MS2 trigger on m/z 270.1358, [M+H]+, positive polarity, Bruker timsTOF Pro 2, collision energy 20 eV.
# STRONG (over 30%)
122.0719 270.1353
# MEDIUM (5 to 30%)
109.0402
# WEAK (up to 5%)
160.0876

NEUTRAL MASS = 269.1277
PRECURSOR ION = C14H16N5O+
FORMULA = C14H15N5O
SMILES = CN(C(=O)c1ccnn1C)c1nc2ccccc2n1C
